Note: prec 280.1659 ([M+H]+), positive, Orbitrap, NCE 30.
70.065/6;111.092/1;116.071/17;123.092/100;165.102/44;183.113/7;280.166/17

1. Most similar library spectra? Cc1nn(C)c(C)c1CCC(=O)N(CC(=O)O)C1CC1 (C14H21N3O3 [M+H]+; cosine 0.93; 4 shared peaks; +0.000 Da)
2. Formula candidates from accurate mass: C14H21N3O3 (+1.2 ppm), C12H23F2N3S (+2.0 ppm), C12H26NO4P (-4.7 ppm); 6 CHNOPSFCl formulas within 5 ppm
3. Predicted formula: C14H21N3O3
4. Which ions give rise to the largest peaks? 165.102 C9H13N2O+, 123.092 C7H11N2+, 116.071 C5H10NO2+
5. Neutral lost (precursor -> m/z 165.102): C5H9NO2
6. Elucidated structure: n1(C)nc(C)c(CCC(=O)N2CCCC2C(=O)O)c1C
